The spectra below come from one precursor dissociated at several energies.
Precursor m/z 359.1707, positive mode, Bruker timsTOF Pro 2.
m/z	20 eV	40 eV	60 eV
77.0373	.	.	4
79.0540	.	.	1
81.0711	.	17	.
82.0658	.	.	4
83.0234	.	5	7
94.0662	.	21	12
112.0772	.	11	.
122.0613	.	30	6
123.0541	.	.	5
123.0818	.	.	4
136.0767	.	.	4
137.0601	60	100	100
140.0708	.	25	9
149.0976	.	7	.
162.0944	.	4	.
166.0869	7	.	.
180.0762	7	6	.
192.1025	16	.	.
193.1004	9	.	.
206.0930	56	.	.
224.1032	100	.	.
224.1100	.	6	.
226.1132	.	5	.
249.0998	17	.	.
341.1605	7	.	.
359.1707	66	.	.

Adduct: [M+H]+
Fragments: 249.0998 C11H13N4O3+; 206.0930 C10H12N3O2+; 192.1025 C11H14NO2+; 137.0601 C8H9O2+; 122.0613 C7H8NO+; 112.0772 C6H10NO+; 94.0662 C6H8N+; 81.0711 C6H9+
Formula: C18H22N4O4
Smiles: C1C(c2nc(C)no2)CC(=O)N1C1CN(C(=O)c2oc(CC)cc2C)C1
